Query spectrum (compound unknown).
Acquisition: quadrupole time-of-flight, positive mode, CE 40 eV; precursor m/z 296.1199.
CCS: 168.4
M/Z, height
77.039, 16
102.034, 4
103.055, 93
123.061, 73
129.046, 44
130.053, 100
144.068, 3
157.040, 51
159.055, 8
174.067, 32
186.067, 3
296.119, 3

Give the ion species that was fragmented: [M+H]+. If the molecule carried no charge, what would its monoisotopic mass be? 295.1121. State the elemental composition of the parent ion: C17H15FN3O+. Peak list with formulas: 174.067 C9H8N3O+; 157.040 C9H5N2O+; 123.061 C8H8F+. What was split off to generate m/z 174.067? C8H7F. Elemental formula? C17H14FN3O. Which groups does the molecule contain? amide; benzene ring; aryl fluoride. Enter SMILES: c1(F)ccc(CCNC(=O)c2ccc3nccnc3c2)cc1.
